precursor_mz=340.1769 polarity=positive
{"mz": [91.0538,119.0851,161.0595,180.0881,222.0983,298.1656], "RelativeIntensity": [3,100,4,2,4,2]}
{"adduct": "[M+H]+", "neutral_mass": "339.1695", "candidate_formulas": "C18H21N5O2 (+0.3 ppm), C15H22FN5O3 (-3.1 ppm), C13H21F4N5O (+4.1 ppm); 17 CHNOPSFCl formulas within 5 ppm", "formula": "C18H21N5O2", "precursor_ion": "C18H22N5O2+", "diagnostic_ions": "91.0538 = benzyl/tropylium", "smiles": "CCc1ccc(CN(C(C)=O)c2nc3nc(C)c(C)c(=O)n3[nH]2)cc1", "name": "N-{5,6-DIMETHYL-7-OXO-4H,7H-[1,2,4]TRIAZOLO[1,5-A]PYRIMIDIN-2-YL}-N-[(4-ETHYLPHENYL)METHYL]ACETAMIDE", "instrument": "Orbitrap ID-X", "collision_energy": "NCE 30"}
